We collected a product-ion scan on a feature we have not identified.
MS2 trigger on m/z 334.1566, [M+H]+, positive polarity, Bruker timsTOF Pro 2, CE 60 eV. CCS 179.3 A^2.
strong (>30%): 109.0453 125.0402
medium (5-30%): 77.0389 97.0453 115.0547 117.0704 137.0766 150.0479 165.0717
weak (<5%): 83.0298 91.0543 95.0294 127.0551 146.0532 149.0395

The [M+H]+ assignment implies a neutral mass of 334.1566 - 1.0073 = 333.1493 Da.
Elemental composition C17H20FN3O3 (+1.4 ppm, RDBE 9), picked from 46 formulas within 10 ppm.
Annotated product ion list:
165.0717 C10H10FO+, loss of C7H11N3O2
137.0766 C9H10F+, loss of C8H11N3O3
125.0402 C7H6FO+, loss of C10H15N3O2
117.0704 C9H9+, loss of C8H12FN3O3
115.0547 C9H7+, loss of C8H14FN3O3
109.0453 C7H6F+, loss of C10H15N3O3; fluorobenzyl
97.0453 C6H6F+, loss of C11H15N3O3
Likely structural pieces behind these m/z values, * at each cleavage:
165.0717 *C1CCCOc2cc(F)ccc21
125.0402 *COc1cc(F)ccc1*
97.0453 *c1ccc(F)cc1*
Annotated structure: N-(8-fluoro-2,3,4,5-tetrahydro-1-benzoxepin-5-yl)-4-(3-methyl-1,2,4-oxadiazol-5-yl)butanamide (C17H20FN3O3), c1(C)noc(CCCC(=O)NC2CCCOc3cc(F)ccc32)n1
